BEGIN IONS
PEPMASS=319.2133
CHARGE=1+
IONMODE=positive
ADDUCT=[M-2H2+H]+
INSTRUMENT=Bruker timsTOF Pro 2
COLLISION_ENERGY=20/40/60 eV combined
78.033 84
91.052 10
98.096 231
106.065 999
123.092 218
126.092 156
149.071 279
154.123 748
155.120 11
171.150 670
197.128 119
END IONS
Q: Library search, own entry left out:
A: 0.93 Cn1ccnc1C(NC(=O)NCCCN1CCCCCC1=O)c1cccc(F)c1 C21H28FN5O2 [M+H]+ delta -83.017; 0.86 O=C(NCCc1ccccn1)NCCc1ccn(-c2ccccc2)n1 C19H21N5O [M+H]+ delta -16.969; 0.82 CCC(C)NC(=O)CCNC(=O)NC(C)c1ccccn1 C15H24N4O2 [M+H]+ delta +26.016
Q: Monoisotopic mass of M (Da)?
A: 322.2369
Q: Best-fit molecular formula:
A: C17H30N4O2
Q: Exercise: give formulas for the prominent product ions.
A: 171.150 C9H19N2O+; 154.123 C9H16NO+; 106.065 C7H8N+
Q: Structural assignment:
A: CCn1cc(C2OCCC2CNC(C)C(=O)NCC(C)C)cn1
